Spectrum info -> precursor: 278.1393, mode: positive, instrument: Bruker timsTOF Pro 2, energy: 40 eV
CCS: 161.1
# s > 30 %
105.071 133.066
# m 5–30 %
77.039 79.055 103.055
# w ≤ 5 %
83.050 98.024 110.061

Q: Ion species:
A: [M+H]+
Q: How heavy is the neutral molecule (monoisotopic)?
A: 277.1314
Q: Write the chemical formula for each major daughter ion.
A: 133.066 C9H9O+; 105.071 C8H9+; 103.055 C8H7+; 98.024 C4H4NO2+; 79.055 C6H7+; 77.039 C6H5+
Q: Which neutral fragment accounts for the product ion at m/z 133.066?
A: C6H11NO3
Q: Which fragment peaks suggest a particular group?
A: 77.039 = phenyl
Q: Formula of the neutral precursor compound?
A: C15H19NO4
Q: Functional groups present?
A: carboxylic acid, amide, alcohol, benzene ring, piperidine
Q: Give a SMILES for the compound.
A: Cc1cccc(C)c1C(=O)N1CCC(O)(C(=O)O)CC1
Q: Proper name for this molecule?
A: 1-(2,6-dimethylbenzoyl)-4-hydroxypiperidine-4-carboxylic acid
